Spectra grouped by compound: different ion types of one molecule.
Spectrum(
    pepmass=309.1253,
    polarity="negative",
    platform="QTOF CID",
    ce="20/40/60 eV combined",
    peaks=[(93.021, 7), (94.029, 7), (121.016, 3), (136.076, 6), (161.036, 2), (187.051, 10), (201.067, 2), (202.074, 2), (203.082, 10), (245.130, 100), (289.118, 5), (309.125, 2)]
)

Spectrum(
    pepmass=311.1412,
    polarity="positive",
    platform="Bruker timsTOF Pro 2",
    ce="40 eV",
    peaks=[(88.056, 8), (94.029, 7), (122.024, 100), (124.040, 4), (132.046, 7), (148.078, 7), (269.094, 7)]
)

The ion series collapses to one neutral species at 310.1326 from 309.1253 as [M-H]-; 310.1339 from 311.1412 as [M+H]+.
1. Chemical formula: C15H19FN2O4
2. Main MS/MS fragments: from the [M+H]+ precursor, 269.094 C12H14FN2O4+, 148.078 C6H11FNO2+, 132.046 C5H7FNO2+, 88.056 C4H7FN+
3. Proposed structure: CC(C)Oc1ccc(C(=O)N2CC(F)CC2CC(=O)O)cn1
